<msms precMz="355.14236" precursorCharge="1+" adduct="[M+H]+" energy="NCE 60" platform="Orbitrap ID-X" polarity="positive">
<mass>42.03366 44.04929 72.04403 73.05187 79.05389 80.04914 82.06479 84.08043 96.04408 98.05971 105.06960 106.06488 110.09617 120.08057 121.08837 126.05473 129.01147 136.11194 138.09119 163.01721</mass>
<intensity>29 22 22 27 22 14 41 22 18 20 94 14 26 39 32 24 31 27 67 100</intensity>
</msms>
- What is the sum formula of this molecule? C15H22N4O4S
- Structure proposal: CN1CC2(CC3CCC(C2)N3S(=O)(=O)c2cn(C)cn2)OCC1=O
